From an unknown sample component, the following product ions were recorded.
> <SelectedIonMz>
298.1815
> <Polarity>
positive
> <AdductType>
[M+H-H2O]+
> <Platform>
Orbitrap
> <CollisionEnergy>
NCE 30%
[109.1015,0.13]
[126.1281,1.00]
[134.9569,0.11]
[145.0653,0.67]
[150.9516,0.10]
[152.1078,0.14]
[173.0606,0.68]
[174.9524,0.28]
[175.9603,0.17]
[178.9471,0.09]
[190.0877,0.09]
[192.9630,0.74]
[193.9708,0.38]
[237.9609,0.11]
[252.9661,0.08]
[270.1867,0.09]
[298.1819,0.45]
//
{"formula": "C19H25NO3", "name": "Mitiglinide", "smiles": "O=C(O)C(CC(=O)N1CC2CCCCC2C1)Cc1ccccc1"}
